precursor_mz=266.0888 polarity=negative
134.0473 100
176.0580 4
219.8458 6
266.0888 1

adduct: [M-H]-
candidate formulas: C10H21NO3S2 (-0.8 ppm), C5H13F4N5O3 (+2.3 ppm), C10H13N5O4 (-2.5 ppm), C11H14FN5S (+2.6 ppm); 10 CHNOPSFCl formulas within 5 ppm
formula: C10H13N5O4
fragments: 176.0580 C7H6N5O-, 134.0473 C5H4N5-
neutral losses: C5H8O4 (an anhydropentose) to 134.0473
class: Nucleosides, nucleotides, and analogues > Purine nucleosides
smiles: Nc1ncnc2c1ncn2C1OC(CO)C(O)C1O
reported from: Crocus sativus, Ophiocordyceps sinensis, Panax ginseng, Isatis tinctoria, among others
instrument: Orbitrap ID-X
collision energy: NCE 30%
